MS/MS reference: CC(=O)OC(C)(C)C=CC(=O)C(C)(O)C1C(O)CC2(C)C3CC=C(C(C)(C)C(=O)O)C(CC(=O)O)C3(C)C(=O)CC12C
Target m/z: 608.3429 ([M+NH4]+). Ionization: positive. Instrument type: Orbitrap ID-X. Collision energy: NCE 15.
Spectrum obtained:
203.1065|7 C13H15O2+
329.2109|4 C21H29O3+
431.2586|2
449.2690|4 C29H37O4+
467.2793|19 C29H39O5+
485.2895|100 C29H41O6+
495.2741|7 C30H39O6+
513.2845|22 C30H41O7+
531.2950|81 C30H43O8+
